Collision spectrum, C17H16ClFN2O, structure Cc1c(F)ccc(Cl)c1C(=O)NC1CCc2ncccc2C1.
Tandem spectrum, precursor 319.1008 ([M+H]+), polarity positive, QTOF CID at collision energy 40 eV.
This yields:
       mass  norm. int.
=======================
   115.0545        0.03
   117.0576        0.11
   130.0655        0.07
   132.0812        1.00
Ion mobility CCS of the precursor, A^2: 171.2
